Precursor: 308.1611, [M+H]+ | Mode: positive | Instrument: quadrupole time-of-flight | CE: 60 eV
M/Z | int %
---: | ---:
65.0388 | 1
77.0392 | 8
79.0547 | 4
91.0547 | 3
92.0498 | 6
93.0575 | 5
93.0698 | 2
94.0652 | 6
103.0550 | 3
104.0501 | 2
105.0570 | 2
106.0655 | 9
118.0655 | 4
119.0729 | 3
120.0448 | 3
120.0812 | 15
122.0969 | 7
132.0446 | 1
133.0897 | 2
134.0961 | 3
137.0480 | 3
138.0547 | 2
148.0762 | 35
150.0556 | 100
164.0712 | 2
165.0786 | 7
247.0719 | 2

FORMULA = C15H21N3O4
GROUPS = ester; amide; aniline nitrogen; urea; benzene ring
SMILES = CCN(CC)c1ccc(C(=O)OC(C)C(=O)NC(N)=O)cc1
